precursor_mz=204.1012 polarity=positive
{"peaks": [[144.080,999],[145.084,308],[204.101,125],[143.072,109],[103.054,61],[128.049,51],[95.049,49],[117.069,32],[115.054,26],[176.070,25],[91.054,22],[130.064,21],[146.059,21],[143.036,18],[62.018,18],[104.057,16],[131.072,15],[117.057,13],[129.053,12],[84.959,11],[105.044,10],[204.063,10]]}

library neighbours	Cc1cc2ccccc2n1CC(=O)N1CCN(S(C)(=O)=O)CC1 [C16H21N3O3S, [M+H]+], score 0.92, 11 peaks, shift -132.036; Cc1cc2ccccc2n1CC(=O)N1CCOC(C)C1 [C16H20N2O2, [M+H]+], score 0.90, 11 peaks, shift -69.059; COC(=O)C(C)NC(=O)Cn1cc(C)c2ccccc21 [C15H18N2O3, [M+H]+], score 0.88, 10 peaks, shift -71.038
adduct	[M+H]+
formula	C12H13NO2
precursor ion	C12H14NO2+
diagnostic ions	130.064 = indolylmethyl (quinolinium)
smiles	Cn1cc(CCC(=O)O)c2ccccc21
instrument	Orbitrap ID-X
collision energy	NCE 20/30/60 merged
